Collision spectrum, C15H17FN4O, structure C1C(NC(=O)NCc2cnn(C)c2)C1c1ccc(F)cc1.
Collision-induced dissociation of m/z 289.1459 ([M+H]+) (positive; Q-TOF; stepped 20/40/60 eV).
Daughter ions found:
dominant (> 30 %): 95.0615 / 289.1464 [C15H18FN4O+] / 138.0670 [C6H8N3O+]
intermediate (5–30 %): 83.0615 [C4H7N2+] / 152.0879 [C9H11FN+] / 109.0456 [C7H6F+]
minor (≤ 5 %): 135.0613 [C9H8F+] / 115.0552
